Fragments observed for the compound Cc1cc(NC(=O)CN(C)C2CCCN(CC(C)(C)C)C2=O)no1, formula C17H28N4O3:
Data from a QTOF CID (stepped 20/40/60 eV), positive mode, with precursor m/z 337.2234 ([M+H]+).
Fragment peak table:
337.224 33 C17H29N4O3+
222.125 3 C11H16N3O2+
211.181 100 C12H23N2O+
183.186 18 C11H23N2+
181.170 4 C11H21N2+
140.144 21 C9H18N+
138.128 17 C9H16N+
124.077 2 C7H10NO+
113.108 4 C6H13N2+
98.097 3 C6H12N+
96.081 3 C6H10N+
84.081 5 C5H10N+
Collision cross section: 184.9
